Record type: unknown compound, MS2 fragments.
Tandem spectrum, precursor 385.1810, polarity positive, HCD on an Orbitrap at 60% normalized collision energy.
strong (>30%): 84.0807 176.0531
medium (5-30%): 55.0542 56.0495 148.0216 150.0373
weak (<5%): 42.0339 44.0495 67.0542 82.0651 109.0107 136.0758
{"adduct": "[M+H]+", "formula": "C19H24N6OS", "smiles": "Cc1c(C(=O)NC(C)Cc2nc3ccccc3s2)nnn1C1CCNCC1"}
